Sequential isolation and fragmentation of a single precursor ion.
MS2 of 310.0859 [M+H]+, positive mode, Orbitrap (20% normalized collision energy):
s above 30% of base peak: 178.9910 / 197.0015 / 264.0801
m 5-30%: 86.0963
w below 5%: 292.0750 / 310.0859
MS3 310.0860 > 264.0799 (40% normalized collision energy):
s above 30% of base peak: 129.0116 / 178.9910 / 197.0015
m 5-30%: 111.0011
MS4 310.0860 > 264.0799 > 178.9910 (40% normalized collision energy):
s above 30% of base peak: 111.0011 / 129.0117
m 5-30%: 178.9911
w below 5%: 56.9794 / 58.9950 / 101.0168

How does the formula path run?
C13H16N3O4S+ -(CH2O2)-> C12H14N3O2S+ -(C5H11N)-> C7H3N2O2S+
Formula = C13H15N3O4S
Smiles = CC(C)CC(NC(=O)c1cnc2sccn2c1=O)C(=O)O
